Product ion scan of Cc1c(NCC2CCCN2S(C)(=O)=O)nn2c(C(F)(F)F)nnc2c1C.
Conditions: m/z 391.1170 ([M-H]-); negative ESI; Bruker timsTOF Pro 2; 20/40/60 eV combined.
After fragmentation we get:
STRONG [> 30 %]: 313.1400 [C13H16F3N6-],391.1173 [C14H18F3N6O2S-]
MEDIUM [5–30 %]: 188.0448,215.0556 [C8H6F3N4-]
WEAK [≤ 5 %]: 201.0395 [C7H4F3N4-],214.0469
